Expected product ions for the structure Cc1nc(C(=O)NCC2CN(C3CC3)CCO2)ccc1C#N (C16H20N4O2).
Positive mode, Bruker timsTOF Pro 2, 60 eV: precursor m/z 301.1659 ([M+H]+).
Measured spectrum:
MZ 77.0398 | y 233 | label C6H5+
MZ 79.0538 | y 84 | label C6H7+
MZ 80.0496 | y 295 | label C5H6N+
MZ 82.0656 | y 70 | label C5H8N+
MZ 90.0360 | y 69
MZ 94.0643 | y 59 | label C6H8N+
MZ 117.0451 | y 999 | label C7H5N2+
MZ 135.0557 | y 223 | label C7H7N2O+
Collision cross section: 181.5
